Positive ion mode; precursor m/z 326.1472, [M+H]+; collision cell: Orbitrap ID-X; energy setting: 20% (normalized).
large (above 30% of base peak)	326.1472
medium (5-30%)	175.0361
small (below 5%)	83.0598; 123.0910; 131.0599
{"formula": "C16H18F3N3O", "fragments": "175.0361 C8H6F3O+; 131.0599 C8H7N2+; 123.0910 C7H11N2+", "smiles": "Cc1nccn1CC1CN(Cc2ccc(OC(F)(F)F)cc2)C1"}
